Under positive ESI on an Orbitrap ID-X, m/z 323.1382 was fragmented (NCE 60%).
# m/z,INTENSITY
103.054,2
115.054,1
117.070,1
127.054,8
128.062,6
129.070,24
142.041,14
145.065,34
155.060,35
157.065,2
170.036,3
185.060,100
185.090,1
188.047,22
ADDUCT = [M+H]+
FORMULA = C19H18N2O3
GROUPS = amide, methoxy, benzene ring
SMILES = c1(C(=O)Nc2onc3c2CCCC3)cc2ccccc2cc1OC
